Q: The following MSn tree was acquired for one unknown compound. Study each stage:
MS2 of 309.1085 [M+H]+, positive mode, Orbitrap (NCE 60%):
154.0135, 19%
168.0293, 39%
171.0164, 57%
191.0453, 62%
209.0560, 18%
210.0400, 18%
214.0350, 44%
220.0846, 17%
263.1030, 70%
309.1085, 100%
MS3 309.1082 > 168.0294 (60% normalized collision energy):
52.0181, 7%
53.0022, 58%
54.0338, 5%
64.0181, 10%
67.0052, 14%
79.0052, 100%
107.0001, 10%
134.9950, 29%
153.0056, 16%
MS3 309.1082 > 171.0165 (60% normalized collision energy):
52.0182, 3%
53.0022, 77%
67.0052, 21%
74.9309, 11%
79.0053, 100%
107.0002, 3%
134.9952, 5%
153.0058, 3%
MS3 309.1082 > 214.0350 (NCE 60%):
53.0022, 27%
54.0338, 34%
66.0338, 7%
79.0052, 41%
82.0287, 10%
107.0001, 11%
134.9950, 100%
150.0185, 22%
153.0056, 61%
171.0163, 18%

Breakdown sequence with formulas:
C14H17N2O6+ -(C7H11NO2)-> C7H6NO4+
FORMULA: C14H16N2O6
SMILES: COc1c2n(cc(C(=O)O)c1=O)CC1OCCC(C)N1C2=O
